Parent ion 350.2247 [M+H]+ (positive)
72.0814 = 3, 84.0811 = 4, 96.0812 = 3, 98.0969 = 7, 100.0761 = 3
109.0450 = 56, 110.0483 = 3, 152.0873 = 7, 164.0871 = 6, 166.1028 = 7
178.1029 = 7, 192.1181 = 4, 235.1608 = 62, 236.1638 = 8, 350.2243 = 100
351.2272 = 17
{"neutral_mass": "349.2166", "formula": "C19H28FN3O2", "smiles": "CC(C(=O)N1CCOCC1)N1CCCN(Cc2ccccc2F)CC1", "instrument": "Bruker timsTOF Pro 2", "collision_energy": "stepped 20/40/60 eV"}
